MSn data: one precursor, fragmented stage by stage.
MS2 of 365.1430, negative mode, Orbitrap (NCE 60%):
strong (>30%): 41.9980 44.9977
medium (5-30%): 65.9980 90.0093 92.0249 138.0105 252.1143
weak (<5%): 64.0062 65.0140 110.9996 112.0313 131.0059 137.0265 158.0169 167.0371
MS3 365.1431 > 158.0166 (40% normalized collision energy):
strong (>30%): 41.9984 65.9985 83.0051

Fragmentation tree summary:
C17H19F2N4O3- -(C12H17NO2)-> C5H2F2N3O-
Note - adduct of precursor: [M+HCOO]-. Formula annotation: C16H18F2N4O. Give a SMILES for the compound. Cc1ccccc1CC1CN(C(=O)Nc2cnn(C(F)F)c2)C1.
